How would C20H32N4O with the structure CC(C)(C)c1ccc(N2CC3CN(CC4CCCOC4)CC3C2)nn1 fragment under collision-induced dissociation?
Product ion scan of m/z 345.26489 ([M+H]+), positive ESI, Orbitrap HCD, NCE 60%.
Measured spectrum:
# ProductMz | relative abundance | Annotation
58.06482 | 100 | C3H8N+
137.10684 | 76 | C8H13N2+
345.26480 | 62 | C20H33N4O+
180.14920 | 33 | C10H18N3+
96.08027 | 24 | C6H10N+
164.11786 | 20 | C9H14N3+
108.08025 | 20 | C7H10N+
44.04927 | 19 | C2H6N+
165.12572 | 14 | C9H15N3+
218.16502 | 12 | C13H20N3+
247.19153 | 12 | C14H23N4+
160.03882 | 12 | 
178.13364 | 11 | C10H16N3+
94.06463 | 10 | C6H8N+
216.14931 | 9 | C13H18N3+
204.14932 | 9 | C12H18N3+
97.06428 | 9 | C6H9O+
128.10648 | 6 | C7H14NO+
82.06478 | 6 | C5H8N+
142.12225 | 5 | C8H16NO+
